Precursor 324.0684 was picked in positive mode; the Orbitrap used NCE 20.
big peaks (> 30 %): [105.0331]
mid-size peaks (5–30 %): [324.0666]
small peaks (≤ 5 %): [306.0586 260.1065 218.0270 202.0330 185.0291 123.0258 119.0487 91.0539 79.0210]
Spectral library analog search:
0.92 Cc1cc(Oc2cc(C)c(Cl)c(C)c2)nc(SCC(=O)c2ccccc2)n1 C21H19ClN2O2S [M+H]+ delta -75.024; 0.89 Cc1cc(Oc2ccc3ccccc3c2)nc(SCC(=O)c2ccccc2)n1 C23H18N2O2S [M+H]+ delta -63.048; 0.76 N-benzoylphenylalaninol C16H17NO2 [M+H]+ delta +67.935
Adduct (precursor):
[M+H]+
MolecularFormula:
C18H13NO3S
Proposed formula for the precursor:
C18H14NO3S+
Which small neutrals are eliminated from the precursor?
H2O (water) to 306.0586
Rings/DBs:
13
Which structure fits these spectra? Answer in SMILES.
O=C(CN1c2cccc3cccc(c23)S1(=O)=O)c1ccccc1
